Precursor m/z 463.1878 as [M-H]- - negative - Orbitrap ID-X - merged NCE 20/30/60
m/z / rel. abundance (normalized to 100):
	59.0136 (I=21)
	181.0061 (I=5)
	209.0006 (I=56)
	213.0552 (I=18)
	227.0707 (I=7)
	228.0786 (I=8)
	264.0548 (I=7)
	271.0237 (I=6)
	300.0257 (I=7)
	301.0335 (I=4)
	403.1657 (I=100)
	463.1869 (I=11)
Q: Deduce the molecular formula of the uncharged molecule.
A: C25H33ClO6
Q: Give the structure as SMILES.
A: CC(=O)OC(CC1(C)C(C)CCC(=O)C1C)C(C)=CCc1c(O)c(Cl)c(C)c(C=O)c1O
